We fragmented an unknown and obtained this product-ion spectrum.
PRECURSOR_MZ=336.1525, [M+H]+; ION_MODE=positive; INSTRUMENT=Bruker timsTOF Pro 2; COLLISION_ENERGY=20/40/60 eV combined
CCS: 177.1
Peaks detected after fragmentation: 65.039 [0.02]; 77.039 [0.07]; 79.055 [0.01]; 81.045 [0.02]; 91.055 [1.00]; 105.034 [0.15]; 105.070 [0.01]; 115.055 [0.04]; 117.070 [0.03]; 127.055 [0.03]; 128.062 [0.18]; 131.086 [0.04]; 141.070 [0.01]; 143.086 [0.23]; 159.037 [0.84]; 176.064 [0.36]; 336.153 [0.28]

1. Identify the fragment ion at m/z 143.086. C11H11+
2. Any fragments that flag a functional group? 77.039 = phenyl
3. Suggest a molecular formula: C17H19F2N3O2
4. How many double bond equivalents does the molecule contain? 9
5. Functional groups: amide; alcohol; benzene ring; pyrazole
6. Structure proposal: FC(F)c1cc(C(=O)NC2CC(CO)(c3ccccc3)C2)nn1C
